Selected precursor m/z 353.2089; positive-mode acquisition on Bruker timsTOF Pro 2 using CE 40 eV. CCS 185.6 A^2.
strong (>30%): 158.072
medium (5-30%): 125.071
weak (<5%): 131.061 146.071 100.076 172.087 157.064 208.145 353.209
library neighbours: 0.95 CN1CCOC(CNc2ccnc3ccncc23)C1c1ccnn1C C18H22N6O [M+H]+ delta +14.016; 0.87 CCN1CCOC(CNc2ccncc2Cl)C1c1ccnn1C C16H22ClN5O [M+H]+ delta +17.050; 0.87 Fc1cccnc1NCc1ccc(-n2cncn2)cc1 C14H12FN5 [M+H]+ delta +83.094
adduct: [M+H]+
neutral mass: 352.2012
candidate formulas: C19H24N6O (+1.3 ppm), C16H25FN6O2 (-1.9 ppm), C18H28N2O5 (+5.1 ppm); 37 CHNOPSFCl formulas within 10 ppm
formula: C19H24N6O
name: N-{[(2S,3S)-4-ethyl-3-(1-methyl-1H-pyrazol-5-yl)morpholin-2-yl]methyl}-1,6-naphthyridin-4-amine
smiles: N1(CC)CCOC(CNc2ccnc3ccncc23)C1c1ccnn1C
